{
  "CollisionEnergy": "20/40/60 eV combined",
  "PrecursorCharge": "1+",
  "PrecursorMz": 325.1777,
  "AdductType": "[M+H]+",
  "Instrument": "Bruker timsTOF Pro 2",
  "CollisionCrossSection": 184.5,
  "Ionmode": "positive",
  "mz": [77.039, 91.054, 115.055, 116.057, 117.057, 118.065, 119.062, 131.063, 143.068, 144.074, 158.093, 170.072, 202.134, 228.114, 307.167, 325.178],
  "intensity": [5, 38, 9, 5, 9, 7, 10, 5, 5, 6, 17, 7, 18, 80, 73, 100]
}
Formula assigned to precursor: C17H21N6O+. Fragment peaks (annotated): 307.167 C17H19N6+, 228.114 C13H14N3O+, 202.134 C12H16N3+, 170.072 C10H8N3+, 91.054 C7H7+, 77.039 C6H5+. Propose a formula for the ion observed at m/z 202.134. C12H16N3+. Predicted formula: C17H20N6O. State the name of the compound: 5-methyl-N-(1-methyl-1H-pyrazol-3-yl)-1-[2-(propan-2-yl)phenyl]-1H-1,2,4-triazole-3-carboxamide. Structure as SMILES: Cc1nc(C(=O)Nc2ccn(C)n2)nn1-c1ccccc1C(C)C.
